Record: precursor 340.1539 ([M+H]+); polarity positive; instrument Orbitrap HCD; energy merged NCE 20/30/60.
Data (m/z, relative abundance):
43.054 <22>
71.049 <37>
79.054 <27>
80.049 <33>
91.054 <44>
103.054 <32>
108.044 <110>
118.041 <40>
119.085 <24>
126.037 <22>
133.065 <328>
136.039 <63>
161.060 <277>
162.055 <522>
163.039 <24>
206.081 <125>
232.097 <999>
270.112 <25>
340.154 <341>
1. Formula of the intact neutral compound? C20H21NO4
2. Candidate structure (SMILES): CCCC(=O)Nc1ccc2c(c1)C(=O)CC(c1ccc(OC)cc1)O2
